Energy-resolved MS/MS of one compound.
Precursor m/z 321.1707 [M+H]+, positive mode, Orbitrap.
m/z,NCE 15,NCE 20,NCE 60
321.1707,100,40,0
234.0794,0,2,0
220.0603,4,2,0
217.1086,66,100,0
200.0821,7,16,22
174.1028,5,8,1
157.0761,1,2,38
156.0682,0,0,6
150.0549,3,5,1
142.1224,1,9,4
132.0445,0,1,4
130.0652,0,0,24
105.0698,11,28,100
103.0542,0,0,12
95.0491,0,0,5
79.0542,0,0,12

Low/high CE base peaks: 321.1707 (C19H21N4O+) / 105.0698 (C8H9+).
{"fragments": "217.1086 C11H13N4O+, 200.0821 C11H10N3O+, 157.0761 C10H9N2+, 130.0652 C9H8N+, 105.0698 C8H9+, 103.0542 C8H7+, 79.0542 C6H7+", "formula": "C19H20N4O", "smiles": "CC(NC(=O)NCc1ccccc1-n1ccnc1)c1ccccc1"}
